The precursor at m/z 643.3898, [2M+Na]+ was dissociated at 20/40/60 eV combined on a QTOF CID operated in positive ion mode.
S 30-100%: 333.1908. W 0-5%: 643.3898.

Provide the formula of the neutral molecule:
C15H26N4O3
